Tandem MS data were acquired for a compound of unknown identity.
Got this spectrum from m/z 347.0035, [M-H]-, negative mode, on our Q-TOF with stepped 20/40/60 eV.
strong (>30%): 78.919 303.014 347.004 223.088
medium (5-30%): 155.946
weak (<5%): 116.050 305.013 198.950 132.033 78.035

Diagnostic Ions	78.919 = bromide
Formula	C15H13BrN2O3
Rdbe	10
Smiles	O=C(NC(Cc1ccccc1)C(=O)O)c1cncc(Br)c1
